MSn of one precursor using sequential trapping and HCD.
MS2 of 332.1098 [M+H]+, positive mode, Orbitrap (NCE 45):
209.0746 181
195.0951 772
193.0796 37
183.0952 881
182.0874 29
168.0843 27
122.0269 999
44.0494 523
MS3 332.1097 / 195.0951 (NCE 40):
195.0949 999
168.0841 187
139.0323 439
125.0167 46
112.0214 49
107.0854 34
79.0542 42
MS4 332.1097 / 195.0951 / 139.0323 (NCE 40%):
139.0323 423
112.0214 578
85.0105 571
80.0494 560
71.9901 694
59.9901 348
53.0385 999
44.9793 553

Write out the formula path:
C13H22N3O3S2+, minus C3H7NO3S gives C10H15N2S+, minus C4H8 gives C6H7N2S+
Formula: C13H21N3O3S2
Smiles: CCC1CCc2nc(NC(=O)CN(C)S(C)(=O)=O)sc2C1
